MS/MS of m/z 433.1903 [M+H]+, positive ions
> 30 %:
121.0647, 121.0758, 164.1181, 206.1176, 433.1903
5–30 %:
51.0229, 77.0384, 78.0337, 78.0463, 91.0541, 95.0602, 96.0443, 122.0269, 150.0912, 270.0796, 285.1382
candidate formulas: C24H25ClN6 (+0.2 ppm), C21H28N4O4S (-0.2 ppm), C14H25F5N8S (-3.0 ppm), C26H25FN2O3 (-4.4 ppm); 84 CHNOPSFCl formulas within 5 ppm
formula: C21H28N4O4S
smiles: COc1ccc(CC(=O)NCCCS(=O)(=O)N2CCN(c3ccccn3)CC2)cc1
instrument: Orbitrap ID-X, MSn scans merged into one pseudo-MS2
collision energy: stepped or merged NCE 20/30/40/60
